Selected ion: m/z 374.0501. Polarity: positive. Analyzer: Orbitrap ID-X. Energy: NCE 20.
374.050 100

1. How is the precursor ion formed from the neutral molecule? [M+H]+
2. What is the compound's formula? C17H16BrN3O2
